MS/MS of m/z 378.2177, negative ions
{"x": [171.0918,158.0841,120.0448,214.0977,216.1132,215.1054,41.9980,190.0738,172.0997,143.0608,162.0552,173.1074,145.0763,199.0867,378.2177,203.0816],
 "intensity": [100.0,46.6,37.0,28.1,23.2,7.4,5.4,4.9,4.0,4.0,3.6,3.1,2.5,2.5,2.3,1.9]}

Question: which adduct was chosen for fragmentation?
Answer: [M-H]-
Question: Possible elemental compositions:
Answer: C16H26FN9O (+1.4 ppm), C23H29N3O2 (-2.6 ppm), C16H34FN5S2 (+2.7 ppm), C10H28F3N9O3 (-4.6 ppm); 19 CHNOPSFCl formulas within 5 ppm
Question: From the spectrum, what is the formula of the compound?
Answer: C23H29N3O2
Question: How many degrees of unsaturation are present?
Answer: 11
Question: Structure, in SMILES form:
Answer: CCCCOc1ccc(CNC(=O)CCc2ccc3nc(CC)[nH]c3c2)cc1
Question: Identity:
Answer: N-[(4-BUTOXYPHENYL)METHYL]-3-(2-ETHYL-1H-1,3-BENZODIAZOL-5-YL)PROPANAMIDE
Question: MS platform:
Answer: Orbitrap ID-X
Question: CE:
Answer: NCE 60%
